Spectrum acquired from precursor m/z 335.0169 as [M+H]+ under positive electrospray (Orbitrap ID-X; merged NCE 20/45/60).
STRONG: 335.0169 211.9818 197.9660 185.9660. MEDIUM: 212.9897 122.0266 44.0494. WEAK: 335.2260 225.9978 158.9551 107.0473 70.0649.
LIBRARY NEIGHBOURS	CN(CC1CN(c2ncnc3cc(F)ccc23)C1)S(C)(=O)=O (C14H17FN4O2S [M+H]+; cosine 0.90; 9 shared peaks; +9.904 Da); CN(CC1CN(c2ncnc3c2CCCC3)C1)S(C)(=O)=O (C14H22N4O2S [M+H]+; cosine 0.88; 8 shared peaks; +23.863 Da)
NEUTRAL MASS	334.0099
FORMULA	C10H15BrN4O2S
SMILES	CN(CC1CN(c2ncc(Br)cn2)C1)S(C)(=O)=O
